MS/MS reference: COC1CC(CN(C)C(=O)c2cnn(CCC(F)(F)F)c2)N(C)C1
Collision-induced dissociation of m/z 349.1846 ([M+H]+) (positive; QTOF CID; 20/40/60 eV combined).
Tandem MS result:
80.049 2
81.057 4
82.065 4
94.065 8
95.024 20
96.081 25
128.107 47
191.043 41
317.159 4
349.185 100
